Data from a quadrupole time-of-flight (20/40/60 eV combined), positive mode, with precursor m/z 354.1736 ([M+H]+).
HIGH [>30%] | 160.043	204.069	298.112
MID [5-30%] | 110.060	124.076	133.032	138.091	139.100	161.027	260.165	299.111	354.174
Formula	C18H27NO4S
Smiles	CC(C)(C)c1ccc(OCCNC(=O)CC2CCS(=O)(=O)C2)cc1
